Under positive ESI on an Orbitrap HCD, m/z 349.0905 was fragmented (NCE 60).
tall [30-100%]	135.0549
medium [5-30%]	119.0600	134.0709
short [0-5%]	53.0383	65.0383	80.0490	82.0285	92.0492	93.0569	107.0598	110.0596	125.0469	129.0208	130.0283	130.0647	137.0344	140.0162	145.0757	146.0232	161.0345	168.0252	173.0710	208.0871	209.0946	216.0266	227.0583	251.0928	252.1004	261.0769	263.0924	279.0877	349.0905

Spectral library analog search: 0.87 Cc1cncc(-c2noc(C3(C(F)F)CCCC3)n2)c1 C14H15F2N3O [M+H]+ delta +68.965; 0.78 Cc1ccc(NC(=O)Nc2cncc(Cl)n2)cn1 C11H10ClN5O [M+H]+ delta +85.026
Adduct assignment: [M+H]+
How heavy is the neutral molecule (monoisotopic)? 348.0834
Q: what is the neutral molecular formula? C16H11F3N4O2
Assign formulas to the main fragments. 168.0252 C8H4F2NO+; 134.0709 C7H8N3+; 119.0600 C7H7N2+
Structure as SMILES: Cc1ccc(-c2noc(-c3ccccc3NC(=O)C(F)(F)F)n2)cn1
